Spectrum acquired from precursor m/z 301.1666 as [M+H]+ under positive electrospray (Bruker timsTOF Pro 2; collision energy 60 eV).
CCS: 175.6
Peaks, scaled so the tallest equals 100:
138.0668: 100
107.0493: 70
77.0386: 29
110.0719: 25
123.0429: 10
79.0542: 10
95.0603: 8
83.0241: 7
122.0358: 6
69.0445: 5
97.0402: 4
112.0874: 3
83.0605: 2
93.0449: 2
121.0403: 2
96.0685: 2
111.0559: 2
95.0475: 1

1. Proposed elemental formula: C16H20N4O2
2. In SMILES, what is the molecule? Cc1cc(NC(=O)N(Cc2cccc(O)c2)C2CC2)n(C)n1
